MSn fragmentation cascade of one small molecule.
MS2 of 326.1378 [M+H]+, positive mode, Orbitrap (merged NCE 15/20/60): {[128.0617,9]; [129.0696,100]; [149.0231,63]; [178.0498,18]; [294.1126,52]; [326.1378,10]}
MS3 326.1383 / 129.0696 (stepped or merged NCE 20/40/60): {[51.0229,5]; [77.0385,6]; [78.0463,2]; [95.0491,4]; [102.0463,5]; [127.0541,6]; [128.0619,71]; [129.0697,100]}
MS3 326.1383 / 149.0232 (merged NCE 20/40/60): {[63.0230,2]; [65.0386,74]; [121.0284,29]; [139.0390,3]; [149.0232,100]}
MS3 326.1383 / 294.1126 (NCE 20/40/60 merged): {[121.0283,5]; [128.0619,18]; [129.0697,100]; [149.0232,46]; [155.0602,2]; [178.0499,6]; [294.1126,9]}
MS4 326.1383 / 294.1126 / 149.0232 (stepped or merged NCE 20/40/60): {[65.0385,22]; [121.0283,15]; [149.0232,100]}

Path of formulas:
C19H20NO4+, minus C9H11NO4 gives C10H9+
C19H20NO4+, minus C11H15NO gives C8H5O3+
C19H20NO4+, minus CH4O gives C18H16NO3+, minus C10H11N gives C8H5O3+
FORMULA	C19H19NO4
SMILES	COC1(CNC(=O)c2ccc3c(c2)OCO3)Cc2ccccc2C1
